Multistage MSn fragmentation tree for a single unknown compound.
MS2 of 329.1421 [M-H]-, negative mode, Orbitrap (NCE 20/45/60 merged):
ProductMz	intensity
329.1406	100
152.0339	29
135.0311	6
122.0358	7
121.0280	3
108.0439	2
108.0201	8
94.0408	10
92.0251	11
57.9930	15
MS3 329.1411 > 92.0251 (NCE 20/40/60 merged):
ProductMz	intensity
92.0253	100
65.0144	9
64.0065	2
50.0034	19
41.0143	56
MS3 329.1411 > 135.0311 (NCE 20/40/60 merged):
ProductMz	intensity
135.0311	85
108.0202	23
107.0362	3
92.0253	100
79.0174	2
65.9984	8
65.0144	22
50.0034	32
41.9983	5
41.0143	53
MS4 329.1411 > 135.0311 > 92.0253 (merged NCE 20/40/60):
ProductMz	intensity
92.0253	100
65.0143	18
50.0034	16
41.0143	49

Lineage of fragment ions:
C17H18FN4O2- -(C13H16FNO2)-> C4H2N3-
C17H18FN4O2- -(C12H15FO)-> C5H3N4O- -(CHNO)-> C4H2N3-
1. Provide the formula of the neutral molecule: C17H19FN4O2
2. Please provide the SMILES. O=C(NO)c1cnc(NC2(c3cccc(F)c3)CCCCC2)nc1
